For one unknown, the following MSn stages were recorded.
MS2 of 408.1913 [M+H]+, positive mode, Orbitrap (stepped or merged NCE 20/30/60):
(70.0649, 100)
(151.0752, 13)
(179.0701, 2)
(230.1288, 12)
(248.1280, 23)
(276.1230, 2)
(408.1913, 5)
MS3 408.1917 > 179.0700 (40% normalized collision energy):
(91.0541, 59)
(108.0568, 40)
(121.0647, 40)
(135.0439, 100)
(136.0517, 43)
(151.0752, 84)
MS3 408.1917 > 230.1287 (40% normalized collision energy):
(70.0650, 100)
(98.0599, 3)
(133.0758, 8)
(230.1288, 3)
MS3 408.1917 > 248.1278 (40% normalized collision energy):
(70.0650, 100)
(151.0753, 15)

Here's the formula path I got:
C23H26N3O4+ -(C13H15N3O)-> C10H11O3+
C23H26N3O4+ -(C10H10O3)-> C13H16N3O+
C23H26N3O4+ -(C9H8N2O)-> C14H18NO3+
What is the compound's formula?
C23H25N3O4
Annotated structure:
COc1cc(CC(=O)N2CCCC2c2nc(-c3ccc(C)cc3)no2)cc(OC)c1
What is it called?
2-(3,5-DIMETHOXYPHENYL)-1-{2-[3-(4-METHYLPHENYL)-1,2,4-OXADIAZOL-5-YL]PYRROLIDIN-1-YL}ETHAN-1-ONE
